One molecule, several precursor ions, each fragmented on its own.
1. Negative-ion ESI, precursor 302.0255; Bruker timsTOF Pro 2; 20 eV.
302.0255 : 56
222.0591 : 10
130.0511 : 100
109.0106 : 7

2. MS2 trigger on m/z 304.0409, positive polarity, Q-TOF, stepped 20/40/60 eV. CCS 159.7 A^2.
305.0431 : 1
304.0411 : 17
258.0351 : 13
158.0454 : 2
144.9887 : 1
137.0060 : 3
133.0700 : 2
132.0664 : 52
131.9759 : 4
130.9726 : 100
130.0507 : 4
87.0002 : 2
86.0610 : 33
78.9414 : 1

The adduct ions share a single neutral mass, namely 303.0328 from 302.0255 as [M-H]-; 303.0336 from 304.0409 as [M+H]+.
Elemental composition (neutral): C12H14ClNO4S
What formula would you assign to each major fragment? from the [M-H]- precursor, 222.0591 C11H12NO2S-, 130.0511 C5H8NO3-, 109.0106 C6H5S-
Structure, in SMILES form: C(Cc1ccc(Cl)s1)C(=O)N1CCOC(C(=O)O)C1
